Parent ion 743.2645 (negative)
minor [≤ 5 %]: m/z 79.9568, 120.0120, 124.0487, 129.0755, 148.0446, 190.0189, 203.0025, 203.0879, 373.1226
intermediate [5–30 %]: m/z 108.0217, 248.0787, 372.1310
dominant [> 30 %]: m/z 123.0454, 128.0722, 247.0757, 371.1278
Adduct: [2M-H]-
Neutral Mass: 372.1355
Formula: C16H24N2O6S
Fragments: 371.1278 C16H23N2O6S-, 247.0757 C9H15N2O4S-, 190.0189 C6H8NO4S-, 128.0722 C6H10NO2-, 123.0454 C7H7O2-
Smiles: COc1cccc(OC(C)CNS(=O)(=O)N2CCC(C(=O)O)CC2)c1
Instrument: Bruker timsTOF Pro 2
Collision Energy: 60 eV
Ccs: 259.6
